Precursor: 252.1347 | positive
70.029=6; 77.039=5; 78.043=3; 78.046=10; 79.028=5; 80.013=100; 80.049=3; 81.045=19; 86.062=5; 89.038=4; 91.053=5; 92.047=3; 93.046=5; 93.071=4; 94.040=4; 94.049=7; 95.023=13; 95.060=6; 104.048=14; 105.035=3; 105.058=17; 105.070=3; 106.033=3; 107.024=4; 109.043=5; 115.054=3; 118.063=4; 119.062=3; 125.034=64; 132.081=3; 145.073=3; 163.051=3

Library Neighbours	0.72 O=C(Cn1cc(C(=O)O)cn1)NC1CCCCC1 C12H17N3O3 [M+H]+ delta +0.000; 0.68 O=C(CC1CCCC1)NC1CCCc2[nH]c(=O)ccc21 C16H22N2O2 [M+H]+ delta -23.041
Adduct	[M+H]+
Neutral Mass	251.1270
Formula	C12H17N3O3
Fragments	125.034 C5H5N2O2+; 81.045 C4H5N2+; 80.013 C4H2NO+
Smiles	c1(C(=O)O)cnn(CC(=O)N(CC)CC2CC2)c1
Instrument	Bruker timsTOF Pro 2
Collision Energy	60 eV
Ccs	159.2
